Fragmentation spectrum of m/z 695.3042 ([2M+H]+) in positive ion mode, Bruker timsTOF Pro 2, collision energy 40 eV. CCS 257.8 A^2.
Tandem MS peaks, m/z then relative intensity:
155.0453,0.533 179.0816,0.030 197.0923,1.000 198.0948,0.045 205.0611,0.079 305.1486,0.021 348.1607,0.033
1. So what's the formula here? C17H21N3O5
2. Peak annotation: 205.0611 C10H9N2O3+; 197.0923 C9H13N2O3+; 155.0453 C6H7N2O3+
3. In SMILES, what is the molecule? CC1=C(C(=O)OC(C)C)C(c2ccc(OCC(N)=O)cc2)NC(=O)N1
